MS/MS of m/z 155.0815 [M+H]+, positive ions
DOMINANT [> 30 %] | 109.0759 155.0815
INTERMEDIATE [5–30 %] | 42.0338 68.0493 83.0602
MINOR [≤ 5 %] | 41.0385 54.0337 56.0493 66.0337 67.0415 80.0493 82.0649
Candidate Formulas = C7H10N2O2 (0.0 ppm)
Formula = C7H10N2O2
Groups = carboxylic acid; pyrazole
Smiles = Cc1ccnn1C(C)C(=O)O
Name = 2-(5-methyl-1H-pyrazol-1-yl)propanoic acid
Instrument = Orbitrap ID-X, MSn scans merged into one pseudo-MS2
Collision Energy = stepped or merged NCE 15/20/30/40/60
